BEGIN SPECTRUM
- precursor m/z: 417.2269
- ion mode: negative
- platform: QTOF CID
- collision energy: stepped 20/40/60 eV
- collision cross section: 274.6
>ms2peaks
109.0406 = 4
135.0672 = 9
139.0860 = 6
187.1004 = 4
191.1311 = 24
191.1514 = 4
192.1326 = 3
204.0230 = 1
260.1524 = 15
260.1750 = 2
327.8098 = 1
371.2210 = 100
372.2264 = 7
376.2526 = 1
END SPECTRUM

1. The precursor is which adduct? [M+HCOO]-
2. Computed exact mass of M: 372.2274
3. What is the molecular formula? C19H28N6O2
4. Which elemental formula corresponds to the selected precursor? C20H29N6O4-
5. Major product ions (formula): 371.2210 C19H27N6O2-, 260.1524 C13H18N5O-, 139.0860 C7H11N2O-, 109.0406 C5H5N2O-
6. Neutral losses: CH2O2 (formic acid from the adduct) to 371.2210
7. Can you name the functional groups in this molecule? amide
8. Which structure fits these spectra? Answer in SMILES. c12c(nnn1CC(C)C)CCC(c1nc(CC(=O)NC3CCCC3)no1)C2
